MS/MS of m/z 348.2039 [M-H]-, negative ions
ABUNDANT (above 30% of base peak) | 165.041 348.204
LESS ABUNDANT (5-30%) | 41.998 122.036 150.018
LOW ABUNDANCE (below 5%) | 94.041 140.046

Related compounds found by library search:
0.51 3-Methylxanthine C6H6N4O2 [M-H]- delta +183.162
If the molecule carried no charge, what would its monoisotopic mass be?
349.2114
Determine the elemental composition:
C17H27N5O3
Formula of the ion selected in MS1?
C17H26N5O3-
Enter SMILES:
CC(C)CN(CC(C)C)C(=O)CCn1c(=O)c2[nH]cnc2n(C)c1=O
MS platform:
Orbitrap ID-X
Collision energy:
merged NCE 20/45/60
